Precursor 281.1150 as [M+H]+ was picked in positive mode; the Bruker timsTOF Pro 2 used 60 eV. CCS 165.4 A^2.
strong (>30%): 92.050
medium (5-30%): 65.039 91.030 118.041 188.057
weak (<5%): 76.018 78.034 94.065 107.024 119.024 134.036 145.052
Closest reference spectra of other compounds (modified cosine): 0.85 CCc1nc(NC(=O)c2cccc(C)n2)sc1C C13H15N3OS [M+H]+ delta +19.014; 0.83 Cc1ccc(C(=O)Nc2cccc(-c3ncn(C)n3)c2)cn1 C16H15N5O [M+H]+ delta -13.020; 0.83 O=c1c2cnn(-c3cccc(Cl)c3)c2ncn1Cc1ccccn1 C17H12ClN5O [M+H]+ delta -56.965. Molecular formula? C14H12N6O. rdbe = 12. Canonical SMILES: c1cc(C)nc(C(=O)Nc2ccc(-n3cncn3)cn2)c1.
